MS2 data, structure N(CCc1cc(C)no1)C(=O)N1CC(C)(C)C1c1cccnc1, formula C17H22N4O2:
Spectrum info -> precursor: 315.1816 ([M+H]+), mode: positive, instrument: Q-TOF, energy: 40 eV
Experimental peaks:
# >30%
110.061 [C6H8NO+],134.098 [C9H12N+],153.067 [C7H9N2O2+]
# 5-30%
106.066,107.063 [C6H7N2+],189.103 [C11H13N2O+]
# <5%
118.066 [C8H8N+],163.124 [C10H15N2+]
